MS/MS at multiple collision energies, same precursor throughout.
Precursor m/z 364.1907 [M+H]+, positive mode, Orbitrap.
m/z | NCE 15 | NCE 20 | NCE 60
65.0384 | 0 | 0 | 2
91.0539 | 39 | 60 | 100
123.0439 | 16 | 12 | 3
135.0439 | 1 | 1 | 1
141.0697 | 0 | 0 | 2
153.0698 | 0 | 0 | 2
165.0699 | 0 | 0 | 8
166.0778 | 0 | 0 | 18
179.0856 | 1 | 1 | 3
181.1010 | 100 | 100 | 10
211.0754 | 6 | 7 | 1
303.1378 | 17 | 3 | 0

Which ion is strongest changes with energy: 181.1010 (C14H13+) at the low end, 91.0539 (C7H7+) at the high end.
Major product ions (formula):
303.1378 C21H19O2+, 181.1010 C14H13+, 166.0778 C13H10+, 91.0539 C7H7+
Best-fit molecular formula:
C23H25NO3
2D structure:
OCCNCc1ccc(OCc2ccccc2)c(OCc2ccccc2)c1
Structure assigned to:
2-((3,4-Bis(benzyloxy)benzyl)amino)ethan-1-ol
